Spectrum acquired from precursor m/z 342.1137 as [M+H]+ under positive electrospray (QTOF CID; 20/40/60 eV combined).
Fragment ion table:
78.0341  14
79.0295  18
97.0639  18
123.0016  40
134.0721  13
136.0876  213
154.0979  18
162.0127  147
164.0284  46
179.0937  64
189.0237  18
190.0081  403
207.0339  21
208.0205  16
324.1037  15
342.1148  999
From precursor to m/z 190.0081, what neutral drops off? C7H12N4
Deduce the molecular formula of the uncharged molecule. C15H15N7OS
RDB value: 12
What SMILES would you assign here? Cc1nnc2n1CC(NC(=O)c1csc(-c3ncccn3)n1)CC2
